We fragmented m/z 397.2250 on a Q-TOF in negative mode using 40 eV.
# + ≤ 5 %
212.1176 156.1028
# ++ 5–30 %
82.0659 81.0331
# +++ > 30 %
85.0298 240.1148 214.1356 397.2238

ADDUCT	[M-H]-
FORMULA	C22H30N4O3
FRAGMENTS	240.1148 C14H14N3O-; 214.1356 C13H16N3-; 85.0298 C4H5O2-
NAME	7-methyl-N-(1-{[4-(propan-2-yl)phenyl]methyl}-1H-pyrazol-5-yl)-2,6-dioxa-9-azaspiro[4.5]decane-9-carboxamide
SMILES	CC1CN(C(=O)Nc2ccnn2Cc2ccc(C(C)C)cc2)CC2(CCOC2)O1
